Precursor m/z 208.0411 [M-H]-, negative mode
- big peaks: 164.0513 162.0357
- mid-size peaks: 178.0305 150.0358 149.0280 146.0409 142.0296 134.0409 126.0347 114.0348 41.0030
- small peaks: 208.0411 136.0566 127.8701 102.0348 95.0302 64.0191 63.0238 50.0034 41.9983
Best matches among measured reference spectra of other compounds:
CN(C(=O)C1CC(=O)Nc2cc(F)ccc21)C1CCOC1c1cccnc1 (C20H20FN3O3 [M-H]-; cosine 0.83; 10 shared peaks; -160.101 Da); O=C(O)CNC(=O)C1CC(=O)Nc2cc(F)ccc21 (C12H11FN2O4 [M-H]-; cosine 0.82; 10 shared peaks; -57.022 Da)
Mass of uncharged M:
209.0488
Formulas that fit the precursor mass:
C7H13Cl2N3 (-1.3 ppm), C5H9ClFN5O (+2.0 ppm), C10H8FNO3 (-2.1 ppm), C13H7NO2 (+3.3 ppm); 6 CHNOPSFCl formulas within 5 ppm
Proposed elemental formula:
C10H8FNO3
What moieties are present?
carboxylic acid, lactam, benzene ring, aryl fluoride
Any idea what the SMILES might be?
O=C1CC(C(=O)O)c2ccc(F)cc2N1
Instrument:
Orbitrap ID-X, MSn scans merged into one pseudo-MS2
CE:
merged NCE 15/20/40/60
